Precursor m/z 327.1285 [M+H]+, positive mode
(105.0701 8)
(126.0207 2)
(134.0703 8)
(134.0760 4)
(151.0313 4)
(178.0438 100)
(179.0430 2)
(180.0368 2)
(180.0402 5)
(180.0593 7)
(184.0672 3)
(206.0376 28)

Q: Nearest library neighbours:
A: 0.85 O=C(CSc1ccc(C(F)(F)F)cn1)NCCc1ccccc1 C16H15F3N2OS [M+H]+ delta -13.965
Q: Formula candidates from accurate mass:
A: C22H15FN2 (-2.2 ppm), C17H18N4OS (+3.3 ppm), C10H19FN4O7 (-7.8 ppm), C7H19F4N6O2P (-9.5 ppm); 53 CHNOPSFCl formulas within 10 ppm
Q: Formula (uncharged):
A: C17H18N4OS
Q: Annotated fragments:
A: 206.0376 C9H8N3OS+, 178.0438 C8H8N3S+, 105.0701 C8H9+
Q: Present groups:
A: amide, nitrile, thioether, benzene ring
Q: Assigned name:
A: 2-[(4-cyano-5,6-dimethylpyridazin-3-yl)sulfanyl]-N-[(3-methylphenyl)methyl]acetamide
Q: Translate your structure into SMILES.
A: Cc1cccc(CNC(=O)CSc2nnc(C)c(C)c2C#N)c1
Q: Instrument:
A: Bruker timsTOF Pro 2
Q: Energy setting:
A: 40 eV
Q: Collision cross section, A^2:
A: 178.8
